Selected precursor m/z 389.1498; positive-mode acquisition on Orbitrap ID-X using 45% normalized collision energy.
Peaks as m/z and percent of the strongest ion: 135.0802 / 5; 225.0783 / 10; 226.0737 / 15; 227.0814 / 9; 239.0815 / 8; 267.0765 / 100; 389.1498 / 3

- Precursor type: [M+H]+
- Deduce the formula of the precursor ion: C23H21N2O4+
- Write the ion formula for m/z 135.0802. C9H11O+
- Precursor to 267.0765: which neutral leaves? C8H10O
- Which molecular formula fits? C23H20N2O4
- Structure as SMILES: N(C(=O)COc1ccc(CC)cc1)c1ccc(-c2nc3ccccc3o2)c(O)c1
